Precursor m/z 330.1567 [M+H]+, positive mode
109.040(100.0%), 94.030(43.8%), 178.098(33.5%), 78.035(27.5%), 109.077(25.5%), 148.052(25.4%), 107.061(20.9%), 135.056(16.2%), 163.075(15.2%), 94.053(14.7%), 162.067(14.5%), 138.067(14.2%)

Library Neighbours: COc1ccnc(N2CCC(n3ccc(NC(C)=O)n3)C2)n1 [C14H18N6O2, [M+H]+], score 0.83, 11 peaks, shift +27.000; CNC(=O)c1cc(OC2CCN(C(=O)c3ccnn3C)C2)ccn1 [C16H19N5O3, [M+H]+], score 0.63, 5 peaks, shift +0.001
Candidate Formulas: C16H19N5O3 (+1.9 ppm), C13H23ClF3N3O (+3.8 ppm), C14H29Cl2NO3 (-9.2 ppm); 40 CHNOPSFCl formulas within 10 ppm
Formula: C16H19N5O3
Smiles: CNC(=O)c1cc(OC2CCN(c3nccc(OC)n3)C2)ccn1
Name: 4-{[1-(4-methoxypyrimidin-2-yl)pyrrolidin-3-yl]oxy}-N-methylpyridine-2-carboxamide
Instrument: Bruker timsTOF Pro 2
Collision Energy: 60 eV
Ccs: 171.9
